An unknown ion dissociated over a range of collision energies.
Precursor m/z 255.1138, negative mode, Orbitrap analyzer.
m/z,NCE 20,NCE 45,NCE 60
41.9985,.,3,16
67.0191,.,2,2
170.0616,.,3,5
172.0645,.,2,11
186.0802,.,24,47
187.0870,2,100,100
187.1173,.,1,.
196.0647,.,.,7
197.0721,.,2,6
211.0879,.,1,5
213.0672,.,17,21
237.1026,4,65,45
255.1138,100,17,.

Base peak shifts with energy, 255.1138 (C15H15N2O2-) first, then 187.0870 (C11H11N2O-) at the top of the ramp.
ADDUCT: [M-H]-
FORMULA: C15H16N2O2
SMILES: Cc1cc2[nH]c(=O)cc(C)c2cc1NC(=O)C1CC1
